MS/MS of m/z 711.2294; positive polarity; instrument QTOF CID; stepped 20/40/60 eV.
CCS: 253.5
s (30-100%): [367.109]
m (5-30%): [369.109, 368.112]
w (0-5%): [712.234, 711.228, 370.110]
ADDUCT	[2M+Na]+
FORMULA	C18H20N2O3S
PRECURSOR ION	C36H40N4NaO6S2+
